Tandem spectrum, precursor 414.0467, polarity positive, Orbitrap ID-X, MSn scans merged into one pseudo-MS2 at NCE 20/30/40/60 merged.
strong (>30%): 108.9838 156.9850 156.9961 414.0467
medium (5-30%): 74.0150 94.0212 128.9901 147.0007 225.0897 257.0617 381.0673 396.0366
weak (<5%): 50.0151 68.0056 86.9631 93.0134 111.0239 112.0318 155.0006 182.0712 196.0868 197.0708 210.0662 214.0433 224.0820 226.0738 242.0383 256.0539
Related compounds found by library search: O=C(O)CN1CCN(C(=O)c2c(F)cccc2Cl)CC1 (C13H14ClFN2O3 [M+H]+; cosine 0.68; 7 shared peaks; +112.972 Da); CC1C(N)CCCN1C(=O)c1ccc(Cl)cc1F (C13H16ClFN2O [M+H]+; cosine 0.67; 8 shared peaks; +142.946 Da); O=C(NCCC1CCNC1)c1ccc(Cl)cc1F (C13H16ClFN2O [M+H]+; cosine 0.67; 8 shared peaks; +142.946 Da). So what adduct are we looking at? [M+H]+. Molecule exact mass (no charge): 413.0401. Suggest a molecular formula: C20H13ClFN3O2S. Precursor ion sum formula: C20H14ClFN3O2S+. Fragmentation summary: 381.0673 C20H13ClFN3O2+, 156.9850 C7H3ClFO+, 108.9838 C6H2Cl+. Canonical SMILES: CN1C(=O)c2cccnc2Sc2cc(NC(=O)c3c(F)cccc3Cl)ccc21.
